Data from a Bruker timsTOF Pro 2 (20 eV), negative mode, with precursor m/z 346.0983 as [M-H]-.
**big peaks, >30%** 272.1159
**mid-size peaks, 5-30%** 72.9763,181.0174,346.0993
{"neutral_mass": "347.1052", "formula": "C15H17N5O3S", "fragments": "181.0174 C6H5N4OS-, 72.9763 C2HOS-", "smiles": "Nc1cc(N)nc(SCC(=O)Nc2ccc3c(c2)OCCCO3)n1"}
